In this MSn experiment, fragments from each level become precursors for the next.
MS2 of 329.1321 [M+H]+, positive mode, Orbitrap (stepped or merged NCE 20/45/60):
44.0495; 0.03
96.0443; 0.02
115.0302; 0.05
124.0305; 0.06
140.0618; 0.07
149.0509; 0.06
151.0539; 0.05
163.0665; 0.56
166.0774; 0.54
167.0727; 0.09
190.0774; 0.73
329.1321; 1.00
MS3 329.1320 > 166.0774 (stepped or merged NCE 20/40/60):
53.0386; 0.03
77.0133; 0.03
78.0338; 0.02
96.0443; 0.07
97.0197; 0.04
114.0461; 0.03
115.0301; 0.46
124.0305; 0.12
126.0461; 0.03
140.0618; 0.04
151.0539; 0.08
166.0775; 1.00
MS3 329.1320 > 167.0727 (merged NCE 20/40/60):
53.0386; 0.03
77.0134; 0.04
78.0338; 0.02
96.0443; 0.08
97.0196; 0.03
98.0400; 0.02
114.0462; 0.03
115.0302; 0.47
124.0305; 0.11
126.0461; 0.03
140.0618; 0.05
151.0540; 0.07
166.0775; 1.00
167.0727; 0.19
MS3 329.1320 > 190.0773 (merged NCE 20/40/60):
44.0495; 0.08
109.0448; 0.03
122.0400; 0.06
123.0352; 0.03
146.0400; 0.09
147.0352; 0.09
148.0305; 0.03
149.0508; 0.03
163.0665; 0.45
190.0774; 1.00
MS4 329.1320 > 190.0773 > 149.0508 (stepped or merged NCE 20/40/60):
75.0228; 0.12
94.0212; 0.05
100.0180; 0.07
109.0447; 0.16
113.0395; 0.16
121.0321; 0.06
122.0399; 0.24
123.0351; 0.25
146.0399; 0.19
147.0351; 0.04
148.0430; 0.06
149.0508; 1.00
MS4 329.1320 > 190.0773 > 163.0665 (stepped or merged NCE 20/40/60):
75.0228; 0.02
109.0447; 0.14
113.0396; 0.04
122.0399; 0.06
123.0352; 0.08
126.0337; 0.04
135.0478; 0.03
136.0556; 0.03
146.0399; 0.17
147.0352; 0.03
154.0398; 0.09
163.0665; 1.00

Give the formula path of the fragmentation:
C16H15F2N6+ -(C8H6FN3)-> C8H9FN3+
C16H15F2N6+ -(C9H7FN2)-> C7H8FN4+
C16H15F2N6+ -(C6H6FN3)-> C10H9FN3+ -(C2H3N)-> C8H6FN2+
C16H15F2N6+ -(C6H6FN3)-> C10H9FN3+ -(CHN)-> C9H8FN2+
1. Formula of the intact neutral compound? C16H14F2N6
2. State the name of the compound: 6-fluoro-4-[4-(5-fluoropyrimidin-2-yl)piperazin-1-yl]quinazoline
3. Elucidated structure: Fc1cnc(N2CCN(c3ncnc4ccc(F)cc34)CC2)nc1
